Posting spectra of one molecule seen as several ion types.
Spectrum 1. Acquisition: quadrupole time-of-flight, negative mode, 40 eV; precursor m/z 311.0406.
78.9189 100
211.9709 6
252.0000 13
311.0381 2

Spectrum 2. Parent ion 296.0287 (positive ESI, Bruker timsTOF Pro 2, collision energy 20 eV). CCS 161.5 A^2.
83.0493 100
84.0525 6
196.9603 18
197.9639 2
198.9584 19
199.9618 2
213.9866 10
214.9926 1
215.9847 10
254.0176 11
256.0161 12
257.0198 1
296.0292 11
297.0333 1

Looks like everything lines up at 312.0479 from 311.0406 as [M-H]-, 312.0480 from 296.0287 as [M+H-NH3]+ neutral.
Candidate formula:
C13H17BrN2O2
Give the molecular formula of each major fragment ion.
from the [M+H-NH3]+ precursor, 254.0176 C11H13BrNO+, 213.9866 C8H9BrNO+, 196.9603 C8H6BrO+, 83.0493 C5H7O+
Propose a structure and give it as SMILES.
Cc1cc(Br)cc(C(=O)NC(C)(C)CC(N)=O)c1
